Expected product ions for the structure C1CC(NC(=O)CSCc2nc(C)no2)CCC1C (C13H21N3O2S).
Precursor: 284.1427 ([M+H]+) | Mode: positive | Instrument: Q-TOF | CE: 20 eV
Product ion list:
284.143 100
171.023 99
186.095 75
188.049 53
143.028 43
97.101 20
99.055 19
90.001 14
Collision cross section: 170.2
